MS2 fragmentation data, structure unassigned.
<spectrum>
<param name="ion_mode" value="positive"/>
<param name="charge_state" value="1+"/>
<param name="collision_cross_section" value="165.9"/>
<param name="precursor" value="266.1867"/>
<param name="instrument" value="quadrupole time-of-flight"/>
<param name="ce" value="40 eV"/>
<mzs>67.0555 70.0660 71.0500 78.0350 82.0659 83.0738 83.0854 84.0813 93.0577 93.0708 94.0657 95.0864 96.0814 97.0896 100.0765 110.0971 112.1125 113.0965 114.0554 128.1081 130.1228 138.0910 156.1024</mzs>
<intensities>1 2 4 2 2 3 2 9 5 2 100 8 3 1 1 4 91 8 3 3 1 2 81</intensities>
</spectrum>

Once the [M+H]+ adduct is accounted for, M = 266.1867 - 1.0073 = 265.1794 Da.
Formula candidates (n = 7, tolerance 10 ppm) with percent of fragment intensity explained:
C7H23N9S -1.1 ppm, 62%
C14H23N3O2 +1.5 ppm, 100%
C11H24FN3O3 -2.8 ppm, 38%
C7H20FN9O +7.3 ppm, 69%
Fragment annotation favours C14H23N3O2, with a +1.5 ppm error and RDBE of 5.
Main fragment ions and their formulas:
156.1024 C8H14NO2+, loss of C6H10N2
113.0965 C7H13O+, loss of C7H11N3O
112.1125 C7H14N+, loss of C7H10N2O2
95.0864 C7H11+, loss of C7H13N3O2
94.0657 C6H8N+, loss of C8H16N2O2
93.0577 C6H7N+, loss of C8H17N2O2
84.0813 C5H10N+, loss of C9H14N2O2
Interpreted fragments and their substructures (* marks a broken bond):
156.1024 *C(=O)N1CCCC1(CC)CO
113.0965 *CCCC(*)(CC)CO
112.1125 *CC1(CC)CCCN1*
94.0657 *Cc1cccn1C
All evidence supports C14H23N3O2 with the connectivity CCC1(CO)CCCN1C(=O)NCc1cccn1C.
